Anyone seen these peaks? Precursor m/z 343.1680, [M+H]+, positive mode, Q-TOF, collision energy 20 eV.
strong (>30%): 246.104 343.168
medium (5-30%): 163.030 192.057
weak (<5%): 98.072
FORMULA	C17H19FN6O
RDBE	11
SMILES	Cc1nc(C)n(C2CCCN(C(=O)c3cc(F)cc4[nH]cnc34)C2)n1
